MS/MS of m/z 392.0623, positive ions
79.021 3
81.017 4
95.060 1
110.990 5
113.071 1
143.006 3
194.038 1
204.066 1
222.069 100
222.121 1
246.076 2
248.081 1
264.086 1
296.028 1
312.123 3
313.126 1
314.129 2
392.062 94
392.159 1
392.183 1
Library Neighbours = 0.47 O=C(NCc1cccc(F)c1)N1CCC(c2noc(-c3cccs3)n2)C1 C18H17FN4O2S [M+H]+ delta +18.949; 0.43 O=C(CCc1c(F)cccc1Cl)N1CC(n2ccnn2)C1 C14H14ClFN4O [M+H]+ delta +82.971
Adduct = [M+H]+
Formula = C18H15ClFN3O2S
Smiles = O=C(Cc1c(F)cccc1Cl)N1CCC(c2noc(-c3ccsc3)n2)C1
Instrument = Orbitrap ID-X
Collision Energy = NCE 20
